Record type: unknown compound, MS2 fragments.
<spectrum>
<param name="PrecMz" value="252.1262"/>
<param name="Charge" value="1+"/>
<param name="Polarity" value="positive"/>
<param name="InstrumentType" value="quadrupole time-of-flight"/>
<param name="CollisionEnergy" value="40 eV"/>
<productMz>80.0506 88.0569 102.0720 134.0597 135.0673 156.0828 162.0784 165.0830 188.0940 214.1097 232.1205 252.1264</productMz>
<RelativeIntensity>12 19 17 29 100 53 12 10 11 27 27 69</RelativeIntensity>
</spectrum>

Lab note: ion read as [M+H]+, so M = 252.1262 - 1.0073 = 251.1189 Da.
How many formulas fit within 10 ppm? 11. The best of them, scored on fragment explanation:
C8H15F2N5O2 -1.8 ppm, 47%
C11H14FN5O +2.7 ppm, 91%
C9H19FN3O2P -3.9 ppm, 40%
C11H17N5S -6.1 ppm, 52%
C14H13N5 +7.3 ppm, 60%
The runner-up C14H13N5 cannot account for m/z 232.1205, which C11H14FN5O explains as C11H14N5O+.
Most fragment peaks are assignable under C11H14FN5O, so it is kept (+2.7 ppm, RDBE 7).
Fragment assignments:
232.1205 C11H14N5O+, loss of hydrogen fluoride (FH)
102.0720 C5H9FN+, loss of C6H6N4O
88.0569 C4H7FN+, loss of C7H8N4O
Observed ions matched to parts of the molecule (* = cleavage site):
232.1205 *C1CC(CO)N(c2ccc3nnc(C)n3n2)C1
102.0720 *CC1CC(F)CN1*
88.0569 *C1CC(F)CN1*
The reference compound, OCC1CC(F)CN1c1ccc2nnc(C)n2n1, has the formula C11H14FN5O.
